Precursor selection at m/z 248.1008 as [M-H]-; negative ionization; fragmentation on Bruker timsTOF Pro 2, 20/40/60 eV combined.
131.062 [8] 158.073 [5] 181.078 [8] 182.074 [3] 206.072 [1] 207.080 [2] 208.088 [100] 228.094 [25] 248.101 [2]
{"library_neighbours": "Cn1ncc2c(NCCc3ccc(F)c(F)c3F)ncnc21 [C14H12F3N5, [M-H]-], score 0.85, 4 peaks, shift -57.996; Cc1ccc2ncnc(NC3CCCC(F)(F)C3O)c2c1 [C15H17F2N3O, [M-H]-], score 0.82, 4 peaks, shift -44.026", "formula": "C13H13F2N3", "fragments": "228.094 C13H11FN3-, 208.088 C13H10N3-, 182.074 C11H8N3-, 181.078 C12H9N2-, 158.073 C9H8N3-, 131.062 C8H7N2-", "name": "N-(3,3-difluorocyclobutyl)-6-methylquinazolin-4-amine", "smiles": "n1cnc2ccc(C)cc2c1NC1CC(F)(F)C1"}
